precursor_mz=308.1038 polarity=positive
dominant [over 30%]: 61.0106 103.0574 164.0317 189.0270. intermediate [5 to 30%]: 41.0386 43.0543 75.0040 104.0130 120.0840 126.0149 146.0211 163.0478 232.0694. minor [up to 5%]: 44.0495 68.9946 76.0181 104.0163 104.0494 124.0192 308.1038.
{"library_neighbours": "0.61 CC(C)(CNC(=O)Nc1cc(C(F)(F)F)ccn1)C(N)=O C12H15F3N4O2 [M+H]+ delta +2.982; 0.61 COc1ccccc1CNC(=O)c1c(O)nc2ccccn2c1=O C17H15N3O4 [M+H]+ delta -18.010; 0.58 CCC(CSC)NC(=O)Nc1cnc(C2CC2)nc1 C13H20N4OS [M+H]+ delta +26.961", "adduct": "[M+H]+", "candidate_formulas": "C12H16F3N3OS (-0.3 ppm), C14H14FN3O4 (-1.0 ppm), C9H17F4N3O2S (-4.0 ppm), C11H15F2N3O5 (-4.7 ppm); 22 CHNOPSFCl formulas within 5 ppm", "formula": "C12H16F3N3OS", "fragments": "189.0270 C7H4F3N2O+, 163.0478 C6H6F3N2+, 120.0840 C5H14NS+, 103.0574 C5H11S+, 61.0106 C2H5S+", "smiles": "c1c(C(F)(F)F)ccnc1NC(=O)NCCSC(C)C", "instrument": "Orbitrap ID-X, MSn scans merged into one pseudo-MS2", "collision_energy": "merged NCE 15/20/40/60"}
